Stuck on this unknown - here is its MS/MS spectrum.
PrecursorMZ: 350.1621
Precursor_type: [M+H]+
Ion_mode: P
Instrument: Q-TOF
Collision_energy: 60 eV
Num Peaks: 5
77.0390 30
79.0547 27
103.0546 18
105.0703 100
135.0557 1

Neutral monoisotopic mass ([M+H]+): 350.1621 - 1.0073 = 349.1548 Da
53 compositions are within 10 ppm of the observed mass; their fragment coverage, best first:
C14H22F3N5S +0.1 ppm, 100%
C19H19N5O2 +2.7 ppm, 100%
C14H20ClN9 +5.2 ppm, 100%
C14H17F2N9 -7.7 ppm, 100%
Tied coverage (C19H19N5O2 / C14H20ClN9). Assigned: C19H19N5O2 | +2.7 ppm | RDBE 13
What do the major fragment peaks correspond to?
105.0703 C8H9+, loss of C11H11N5O2
103.0546 C8H7+, loss of C11H13N5O2
79.0547 C6H7+, loss of C13H13N5O2
77.0390 C6H5+, loss of C13H15N5O2; phenyl
Cleaved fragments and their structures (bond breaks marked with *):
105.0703 *Cc1cccc(C)c1
103.0546 *Cc1cccc(C)c1
79.0547 *c1cccc(*)c1
77.0390 *c1cccc(*)c1
Spectrum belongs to N-{1-[(3-methylphenyl)methyl]-1H-pyrazol-5-yl}-N'-[(pyridin-3-yl)methyl]ethanediamide (C19H19N5O2); structure given as Cc1cccc(Cn2nccc2NC(=O)C(=O)NCc2cccnc2)c1.
